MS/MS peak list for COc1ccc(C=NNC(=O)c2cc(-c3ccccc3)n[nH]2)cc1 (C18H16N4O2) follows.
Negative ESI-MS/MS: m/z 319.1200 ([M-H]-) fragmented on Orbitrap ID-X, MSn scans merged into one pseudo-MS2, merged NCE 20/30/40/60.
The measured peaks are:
WEAK: m/z 90.0349 [C6H4N-], 170.0478 [C10H6N2O-], 158.0483 [C9H6N2O-]
MEDIUM: m/z 115.0553, 65.0142 [C3HN2-], 40.0191
STRONG: m/z 143.0613 [C9H7N2-], 41.9983 [CNO-], 319.1193 [C18H15N4O2-], 186.0668 [C10H8N3O-], 118.0295 [C7H4NO-]
